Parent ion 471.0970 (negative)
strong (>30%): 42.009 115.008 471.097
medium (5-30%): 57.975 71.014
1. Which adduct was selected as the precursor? [M+Cl]-
2. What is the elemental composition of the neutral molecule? C22H25ClO7
3. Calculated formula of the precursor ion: C22H25Cl2O7-
4. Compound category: Benzene and substituted derivatives / Diphenylmethanes
5. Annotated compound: Ertugliflozin
6. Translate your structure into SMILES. CCOc1ccc(Cc2cc(C34OCC(CO)(O3)C(O)C(O)C4O)ccc2Cl)cc1
7. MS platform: Orbitrap ID-X, MSn scans merged into one pseudo-MS2
8. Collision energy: merged NCE 15/20/40/60
